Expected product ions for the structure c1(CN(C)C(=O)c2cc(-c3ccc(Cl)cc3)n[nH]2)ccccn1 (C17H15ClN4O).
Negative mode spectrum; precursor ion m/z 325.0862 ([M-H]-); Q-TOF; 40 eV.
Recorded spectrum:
MODERATE, 5-30%: 92.0504 [C6H6N-] / 131.0622 [C8H7N2-] / 132.0316 / 135.9968 / 197.0569 / 274.0880 [C16H10N4O-] / 294.0438 [C16H9ClN3O-]
INTENSE, above 30% of base peak: 65.0151 [C3HN2-] / 140.0376 [C9H4N2-] / 174.9954 / 176.0161 / 177.0216 / 204.0099 [C10H5ClN2O-] / 205.0177 [C10H6ClN2O-] / 310.0633 [C16H11ClN4O-] / 325.0864 [C17H14ClN4O-]
